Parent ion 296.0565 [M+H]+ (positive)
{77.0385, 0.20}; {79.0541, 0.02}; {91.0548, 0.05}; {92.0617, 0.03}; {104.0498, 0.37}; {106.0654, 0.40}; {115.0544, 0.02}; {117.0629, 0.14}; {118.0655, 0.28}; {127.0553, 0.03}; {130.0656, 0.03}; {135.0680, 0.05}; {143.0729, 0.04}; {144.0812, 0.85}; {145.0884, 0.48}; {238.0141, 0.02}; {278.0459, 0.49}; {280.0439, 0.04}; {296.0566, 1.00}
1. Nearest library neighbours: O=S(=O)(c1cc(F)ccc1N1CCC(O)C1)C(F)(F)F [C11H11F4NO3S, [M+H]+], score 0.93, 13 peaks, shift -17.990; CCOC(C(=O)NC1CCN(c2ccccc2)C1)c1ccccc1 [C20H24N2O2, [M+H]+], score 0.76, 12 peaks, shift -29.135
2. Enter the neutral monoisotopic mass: 295.0490
3. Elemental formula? C11H12F3NO3S
4. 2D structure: O=S(=O)(c1ccccc1N1CCC(O)C1)C(F)(F)F
5. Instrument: Bruker timsTOF Pro 2
6. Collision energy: stepped 20/40/60 eV
7. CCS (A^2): 151.9
